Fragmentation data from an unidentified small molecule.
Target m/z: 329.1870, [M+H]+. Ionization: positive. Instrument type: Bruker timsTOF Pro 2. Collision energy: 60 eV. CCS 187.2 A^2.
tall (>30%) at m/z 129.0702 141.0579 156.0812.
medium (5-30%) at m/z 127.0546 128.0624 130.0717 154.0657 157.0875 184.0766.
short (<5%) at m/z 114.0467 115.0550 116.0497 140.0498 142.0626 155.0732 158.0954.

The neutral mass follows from [M+H]+ as 329.1870 - 1.0073 = 328.1797 Da.
38 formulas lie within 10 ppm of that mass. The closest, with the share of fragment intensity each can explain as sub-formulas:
C10H26FN6O3P +2.8 ppm, 45%
C19H24N2O3 +3.1 ppm, 89%
C9H22F2N8O3 +4.4 ppm, 61%
C17H21FN6 -4.4 ppm, 85%
Peak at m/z 184.0766: consistent with C12H10NO+ from C19H24N2O3, impossible for C17H21FN6.
The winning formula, C19H24N2O3, shows a +3.1 ppm deviation and RDBE 9.
Interpretation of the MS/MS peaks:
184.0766 C12H10NO+, loss of C7H15NO2
158.0954 C11H12N+, loss of C8H13NO3
156.0812 C11H10N+, loss of C8H15NO3
155.0732 C11H9N+, loss of C8H16NO3
154.0657 C11H8N+, loss of C8H17NO3
141.0579 C10H7N+, loss of C9H18NO3
127.0546 C10H7+, loss of C9H18N2O3
In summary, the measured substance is COC(=O)C(CC(C)C)NC(=O)c1cc2cc(C)ccc2nc1C, of composition C19H24N2O3.
